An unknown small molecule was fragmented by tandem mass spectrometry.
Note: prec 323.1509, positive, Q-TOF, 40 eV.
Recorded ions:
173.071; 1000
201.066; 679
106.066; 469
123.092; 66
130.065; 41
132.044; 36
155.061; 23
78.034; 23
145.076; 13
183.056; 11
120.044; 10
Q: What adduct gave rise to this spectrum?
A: [M+H]+
Q: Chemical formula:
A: C18H18N4O2
Q: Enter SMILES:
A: CC(NC(=O)CCc1nc2ccccc2c(=O)[nH]1)c1ccccn1
